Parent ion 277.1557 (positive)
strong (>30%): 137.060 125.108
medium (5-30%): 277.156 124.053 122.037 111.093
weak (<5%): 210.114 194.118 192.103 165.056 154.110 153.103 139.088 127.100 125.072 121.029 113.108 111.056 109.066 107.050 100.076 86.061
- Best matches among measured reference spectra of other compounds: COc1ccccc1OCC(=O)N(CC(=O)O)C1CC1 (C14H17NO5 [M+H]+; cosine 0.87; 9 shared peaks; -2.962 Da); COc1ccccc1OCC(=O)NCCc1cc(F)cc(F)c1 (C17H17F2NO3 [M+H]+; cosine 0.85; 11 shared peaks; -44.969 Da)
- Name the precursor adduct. [M+H]+
- MolecularFormula: C15H20N2O3
- Identify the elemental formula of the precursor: C15H21N2O3+
- Note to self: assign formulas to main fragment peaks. 210.114 C11H16NO3+; 192.103 C11H14NO2+; 137.060 C8H9O2+; 125.108 C7H13N2+; 124.053 C7H8O2+; 122.037 C7H6O2+; 111.093 C6H11N2+; 111.056 C5H7N2O+
- Identify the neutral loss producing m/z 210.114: C4H5N
- Predicted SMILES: CCN(CC(C)C#N)C(=O)COc1ccccc1OC
- Which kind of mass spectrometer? Bruker timsTOF Pro 2
- Collision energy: 20 eV
- Collision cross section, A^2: 162.8
